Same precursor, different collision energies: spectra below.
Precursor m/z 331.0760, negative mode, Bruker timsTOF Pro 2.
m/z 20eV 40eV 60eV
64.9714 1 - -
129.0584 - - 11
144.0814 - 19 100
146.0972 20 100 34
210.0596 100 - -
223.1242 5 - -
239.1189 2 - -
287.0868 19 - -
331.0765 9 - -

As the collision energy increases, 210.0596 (C10H12NO2S-) gives way to 144.0814 (C10H10N-) as the dominant ion.
Ion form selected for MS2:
[M-H]-
Formula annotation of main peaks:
287.0868 C15H15N2O2S-; 210.0596 C10H12NO2S-; 146.0972 C10H12N-; 144.0814 C10H10N-; 129.0584 C9H7N-
Formula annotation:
C16H16N2O4S
SMILES:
c1c(CC)ccc2c1CCN2S(=O)(=O)c1cc(C(=O)O)ccn1
